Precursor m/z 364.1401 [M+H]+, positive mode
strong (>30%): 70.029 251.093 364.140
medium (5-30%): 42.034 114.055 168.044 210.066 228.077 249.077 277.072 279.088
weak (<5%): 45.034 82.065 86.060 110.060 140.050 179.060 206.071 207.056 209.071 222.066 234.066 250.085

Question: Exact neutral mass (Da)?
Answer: 363.1331
Question: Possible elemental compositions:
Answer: C10H27FN5O2PS2 (+0.1 ppm), C19H17N5O3 (-0.9 ppm), C16H26FNO3S2 (-2.7 ppm), C14H20F3N5OS (-3.4 ppm); 41 CHNOPSFCl formulas within 5 ppm
Question: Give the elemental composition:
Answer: C19H17N5O3
Question: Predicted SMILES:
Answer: Nc1nc2cc(-c3ccc4ncc(C(=O)N5CCOCC5)n4c3)ccc2o1
Question: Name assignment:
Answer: Serabelisib
Question: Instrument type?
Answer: Orbitrap ID-X
Question: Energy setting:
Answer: NCE 20/60 merged
